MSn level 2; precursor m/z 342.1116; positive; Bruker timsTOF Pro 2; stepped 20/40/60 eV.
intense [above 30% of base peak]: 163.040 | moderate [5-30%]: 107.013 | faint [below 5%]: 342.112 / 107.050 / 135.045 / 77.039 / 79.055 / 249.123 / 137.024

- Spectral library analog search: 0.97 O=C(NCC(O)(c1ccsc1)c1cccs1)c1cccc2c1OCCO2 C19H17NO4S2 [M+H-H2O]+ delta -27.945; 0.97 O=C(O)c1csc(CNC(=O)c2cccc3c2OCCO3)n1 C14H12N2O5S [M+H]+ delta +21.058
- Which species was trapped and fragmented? [M+H]+
- Candidate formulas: C14H19N3O5S (-0.6 ppm), C10H15F4N7S (-0.7 ppm), C17H15F4NO2 (+1.3 ppm), C13H17FN5O3P (-2.9 ppm); 78 CHNOPSFCl formulas within 10 ppm
- Formula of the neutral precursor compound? C14H19N3O5S
- Functional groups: amide; sulfonamide; benzene ring; piperazine
- What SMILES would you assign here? CNS(=O)(=O)N1CCN(C(=O)c2cccc3c2OCCO3)CC1
